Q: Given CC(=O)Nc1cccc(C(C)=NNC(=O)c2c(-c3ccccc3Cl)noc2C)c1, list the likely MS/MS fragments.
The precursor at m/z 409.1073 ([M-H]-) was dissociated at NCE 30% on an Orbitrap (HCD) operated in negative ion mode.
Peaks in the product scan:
[160.0759, 12] [173.0715, 5](C10H9N2O-) [192.0213, 10](C10H7ClNO-) [198.0425, 100] [199.0504, 32](C11H7N2O2-) [216.0766, 8] [234.0191, 56]
